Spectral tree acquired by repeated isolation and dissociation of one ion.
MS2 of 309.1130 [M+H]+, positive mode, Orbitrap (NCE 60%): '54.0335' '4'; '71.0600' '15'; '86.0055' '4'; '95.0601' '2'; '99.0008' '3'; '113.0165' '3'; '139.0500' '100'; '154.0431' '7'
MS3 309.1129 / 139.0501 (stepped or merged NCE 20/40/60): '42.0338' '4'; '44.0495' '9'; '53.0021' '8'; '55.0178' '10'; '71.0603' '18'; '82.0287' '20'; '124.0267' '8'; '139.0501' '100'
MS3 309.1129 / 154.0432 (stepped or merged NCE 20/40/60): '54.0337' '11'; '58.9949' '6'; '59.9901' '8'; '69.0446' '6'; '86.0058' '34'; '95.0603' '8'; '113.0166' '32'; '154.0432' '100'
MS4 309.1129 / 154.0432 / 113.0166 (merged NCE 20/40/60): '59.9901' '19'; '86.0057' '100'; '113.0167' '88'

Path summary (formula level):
C12H17N6O2S+, minus C6H10N4S gives C6H7N2O2+
C12H17N6O2S+, minus C6H9N3O2 gives C6H8N3S+, minus C2H3N gives C4H5N2S+
Formula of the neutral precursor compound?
C12H16N6O2S
Structure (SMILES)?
COc1nn(C)cc1C(=O)NC1CN(c2nnc(C)s2)C1
